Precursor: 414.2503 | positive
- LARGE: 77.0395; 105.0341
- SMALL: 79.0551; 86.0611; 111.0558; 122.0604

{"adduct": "[M+H]+", "candidate_formulas": "C22H31N5O3 (+0.8 ppm), C22H34ClF2N3 (+5.1 ppm), C17H29F2N9O (-8.0 ppm); 55 CHNOPSFCl formulas within 10 ppm", "formula": "C22H31N5O3", "precursor_ion": "C22H32N5O3+", "smiles": "CC(C)(NC(=O)c1ccccc1)c1noc(CCCNC(=O)NC2CCCCC2)n1", "instrument": "Bruker timsTOF Pro 2", "collision_energy": "60 eV", "ccs": "205.2"}
